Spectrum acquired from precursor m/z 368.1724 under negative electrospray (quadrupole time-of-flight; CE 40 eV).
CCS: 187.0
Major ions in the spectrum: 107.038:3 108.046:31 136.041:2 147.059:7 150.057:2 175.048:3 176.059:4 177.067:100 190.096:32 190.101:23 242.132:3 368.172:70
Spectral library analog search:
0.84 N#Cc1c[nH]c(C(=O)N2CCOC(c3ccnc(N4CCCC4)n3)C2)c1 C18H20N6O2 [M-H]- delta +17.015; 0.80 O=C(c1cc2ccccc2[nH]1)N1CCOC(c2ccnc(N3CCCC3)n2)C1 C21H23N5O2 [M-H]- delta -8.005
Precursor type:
[M-H]-
Candidate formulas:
C19H23N5O3 (-1.1 ppm), C10H28N9O2PS (-7.5 ppm), C14H23N7O5 (+9.8 ppm); 52 CHNOPSFCl formulas within 10 ppm
Best-fit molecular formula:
C19H23N5O3
Neutral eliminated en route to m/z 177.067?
C10H13N3O
Proposed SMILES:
Cc1cc(C(=O)N2CCOC(c3ccnc(N4CCCC4)n3)C2)cc(O)n1
